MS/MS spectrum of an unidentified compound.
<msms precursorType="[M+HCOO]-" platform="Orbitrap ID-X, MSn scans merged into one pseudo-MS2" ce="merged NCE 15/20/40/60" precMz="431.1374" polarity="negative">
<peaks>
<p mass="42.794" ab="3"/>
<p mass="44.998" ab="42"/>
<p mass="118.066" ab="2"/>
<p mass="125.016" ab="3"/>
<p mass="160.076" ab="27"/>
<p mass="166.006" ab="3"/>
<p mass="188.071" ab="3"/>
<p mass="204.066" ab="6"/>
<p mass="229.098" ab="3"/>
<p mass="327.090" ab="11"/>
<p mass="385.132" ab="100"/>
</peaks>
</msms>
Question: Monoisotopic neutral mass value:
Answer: 386.1397
Question: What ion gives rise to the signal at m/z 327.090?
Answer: C18H16ClN2O2-
Question: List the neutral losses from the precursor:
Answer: CH2O2 (formic acid from the adduct) to 385.132
Question: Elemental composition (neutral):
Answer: C21H23ClN2O3
Question: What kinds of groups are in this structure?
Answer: amide, lactam, alcohol, benzene ring, aryl chloride
Question: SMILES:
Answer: O=C1CCCc2cc(C(=O)N(CCCO)Cc3cccc(Cl)c3)ccc2N1
Question: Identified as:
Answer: N-[(3-chlorophenyl)methyl]-N-(3-hydroxypropyl)-2-oxo-2,3,4,5-tetrahydro-1H-1-benzazepine-7-carboxamide
